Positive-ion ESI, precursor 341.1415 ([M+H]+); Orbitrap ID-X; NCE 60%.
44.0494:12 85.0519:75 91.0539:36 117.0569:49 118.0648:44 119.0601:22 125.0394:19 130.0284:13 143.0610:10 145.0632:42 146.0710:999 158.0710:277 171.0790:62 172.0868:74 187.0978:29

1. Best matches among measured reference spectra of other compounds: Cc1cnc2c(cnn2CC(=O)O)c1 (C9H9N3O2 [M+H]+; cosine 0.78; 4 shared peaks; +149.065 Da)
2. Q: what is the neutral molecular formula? C18H17FN4O2
3. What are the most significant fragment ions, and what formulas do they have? 172.0868 C10H10N3+, 171.0790 C10H9N3+, 158.0710 C9H8N3+, 146.0710 C8H8N3+, 118.0648 C8H8N+
4. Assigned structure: O=C(COc1ccc(F)cc1)NCCn1cc(-c2ccncc2)cn1
